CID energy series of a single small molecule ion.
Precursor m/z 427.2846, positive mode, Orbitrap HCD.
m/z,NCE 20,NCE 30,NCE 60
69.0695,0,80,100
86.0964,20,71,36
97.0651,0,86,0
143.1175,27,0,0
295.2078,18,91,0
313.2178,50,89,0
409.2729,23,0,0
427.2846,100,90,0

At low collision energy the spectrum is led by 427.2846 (C27H39O4+); at high energy, 69.0695 (C5H9+) takes over.
1. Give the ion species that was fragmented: [M+H]+
2. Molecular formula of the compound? C27H38O4
3. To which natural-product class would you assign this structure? Terpenoids; Steroids
4. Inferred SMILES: CC1CCC2(OC1)OC1CC3C4CCC5=CC(=O)CCC5(C)C4CC(=O)C3(C)C1C2C
5. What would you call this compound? (25R)-Spirost-4-ene-3,12-dione
6. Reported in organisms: Tribulus terrestris
